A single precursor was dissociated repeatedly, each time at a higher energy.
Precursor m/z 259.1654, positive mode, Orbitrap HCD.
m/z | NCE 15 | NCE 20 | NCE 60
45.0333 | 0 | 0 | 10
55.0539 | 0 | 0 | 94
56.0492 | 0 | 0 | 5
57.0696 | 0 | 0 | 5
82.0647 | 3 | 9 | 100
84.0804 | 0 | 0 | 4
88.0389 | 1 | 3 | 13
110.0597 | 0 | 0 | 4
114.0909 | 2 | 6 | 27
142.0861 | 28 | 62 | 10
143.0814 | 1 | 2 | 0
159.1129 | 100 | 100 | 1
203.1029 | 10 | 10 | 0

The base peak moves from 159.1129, C7H15N2O2+, at the lowest energy to 82.0647, C5H8N+, at the highest.
What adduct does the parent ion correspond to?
[M+H]+
Based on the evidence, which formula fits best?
C12H22N2O4
Resolved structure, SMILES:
COC(=O)C1CC(N)CCN1C(=O)OC(C)(C)C
Name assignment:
1-tert-Butyl 2-methyl 4-aminopiperidine-1,2-dicarboxylate
